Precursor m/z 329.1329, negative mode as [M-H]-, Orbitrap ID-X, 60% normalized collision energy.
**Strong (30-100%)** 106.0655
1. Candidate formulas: C18H22N2O2S (-0.1 ppm), C10H24ClFN6OS (-0.9 ppm), C15H26ClF3S (+1.8 ppm); 27 CHNOPSFCl formulas within 5 ppm
2. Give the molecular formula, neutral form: C18H22N2O2S
3. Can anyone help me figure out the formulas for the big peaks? 106.0655 C7H8N-
4. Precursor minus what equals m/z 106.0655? C11H13NO2S
5. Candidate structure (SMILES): c1cccc(C)c1NC(=O)NCC1(c2cccs2)CCOCC1
